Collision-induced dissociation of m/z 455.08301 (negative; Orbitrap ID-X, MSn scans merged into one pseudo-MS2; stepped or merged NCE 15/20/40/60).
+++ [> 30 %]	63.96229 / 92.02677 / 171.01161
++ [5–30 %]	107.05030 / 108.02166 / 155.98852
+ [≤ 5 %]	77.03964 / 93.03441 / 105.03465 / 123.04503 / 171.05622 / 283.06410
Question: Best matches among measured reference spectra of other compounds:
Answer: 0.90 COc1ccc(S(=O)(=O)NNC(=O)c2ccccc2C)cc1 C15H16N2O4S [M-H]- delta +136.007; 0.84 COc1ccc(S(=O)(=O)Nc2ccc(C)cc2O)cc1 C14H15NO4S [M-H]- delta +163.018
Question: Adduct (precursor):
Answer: [M-H]-
Question: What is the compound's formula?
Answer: C23H21ClN2O4S
Question: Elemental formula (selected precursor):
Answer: C23H20ClN2O4S-
Question: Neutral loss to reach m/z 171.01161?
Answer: C16H13ClN2O
Question: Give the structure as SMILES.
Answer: COc1ccc(S(=O)(=O)N2CCCc3cc(NC(=O)c4ccccc4Cl)ccc32)cc1
Question: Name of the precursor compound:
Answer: 2-chloro-N-[1-(4-methoxybenzenesulfonyl)-1,2,3,4-tetrahydroquinolin-6-yl]benzamide
